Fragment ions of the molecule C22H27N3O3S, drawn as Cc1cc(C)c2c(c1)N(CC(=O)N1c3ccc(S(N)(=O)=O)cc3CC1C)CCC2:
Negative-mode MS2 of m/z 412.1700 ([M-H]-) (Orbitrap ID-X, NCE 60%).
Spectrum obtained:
high [over 30%]: 195.023 [C8H7N2O2S-]
mid [5 to 30%]: 78.973 [HNO2S-] / 210.046 [C9H10N2O2S-] / 211.054 [C9H11N2O2S-]
low [up to 5%]: 77.965 [NO2S-] / 79.981 [H2NO2S-] / 209.038 [C9H9N2O2S-]
